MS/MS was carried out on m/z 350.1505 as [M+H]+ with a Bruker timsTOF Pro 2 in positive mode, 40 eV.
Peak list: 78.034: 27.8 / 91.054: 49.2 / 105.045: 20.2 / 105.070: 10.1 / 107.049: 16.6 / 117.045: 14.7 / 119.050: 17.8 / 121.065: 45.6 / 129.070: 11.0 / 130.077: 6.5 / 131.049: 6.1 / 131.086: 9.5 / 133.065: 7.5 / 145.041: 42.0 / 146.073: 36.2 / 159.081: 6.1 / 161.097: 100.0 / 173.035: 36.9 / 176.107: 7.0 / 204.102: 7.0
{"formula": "C20H19N3O3", "smiles": "COc1ccccc1C1CCN(C(=O)c2cc(-c3ccccn3)no2)C1"}
